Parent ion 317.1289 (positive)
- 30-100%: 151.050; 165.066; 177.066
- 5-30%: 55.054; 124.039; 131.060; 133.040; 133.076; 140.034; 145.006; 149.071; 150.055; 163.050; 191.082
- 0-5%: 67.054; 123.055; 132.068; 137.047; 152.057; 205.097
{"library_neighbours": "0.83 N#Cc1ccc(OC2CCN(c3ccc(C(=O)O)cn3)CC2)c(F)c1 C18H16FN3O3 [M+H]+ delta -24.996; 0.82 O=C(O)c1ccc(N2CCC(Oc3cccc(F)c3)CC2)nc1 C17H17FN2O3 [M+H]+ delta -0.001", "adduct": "[M+H]+", "formula": "C17H17FN2O3", "smiles": "O=C(O)c1ccc(N2CCC(Oc3ccc(F)cc3)CC2)nc1", "instrument": "Orbitrap ID-X", "collision_energy": "NCE 60%"}
